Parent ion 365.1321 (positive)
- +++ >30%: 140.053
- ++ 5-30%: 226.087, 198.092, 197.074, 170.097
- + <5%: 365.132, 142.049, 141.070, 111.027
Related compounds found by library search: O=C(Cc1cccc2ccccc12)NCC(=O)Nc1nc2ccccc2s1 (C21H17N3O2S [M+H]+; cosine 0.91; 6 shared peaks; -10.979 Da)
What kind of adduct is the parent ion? [M+H]+
Monoisotopic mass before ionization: 364.1245
Which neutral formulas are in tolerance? C21H20N2O2S (+0.8 ppm), C12H21ClN6O5 (-3.8 ppm), C17H20N2O7 (-6.1 ppm); 115 CHNOPSFCl formulas within 10 ppm
So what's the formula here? C21H20N2O2S
What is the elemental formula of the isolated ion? C21H21N2O2S+
Which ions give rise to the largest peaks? 226.087 C14H12NO2+, 198.092 C13H12NO+, 197.074 C9H13N2OS+, 170.097 C12H12N+, 140.053 C7H10NS+
Identify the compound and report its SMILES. C(=O)(CNC(=O)Cc1cccc2ccccc12)N1CCc2sccc2C1
Instrument: Bruker timsTOF Pro 2
Which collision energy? 20 eV
Collision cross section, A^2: 188.2
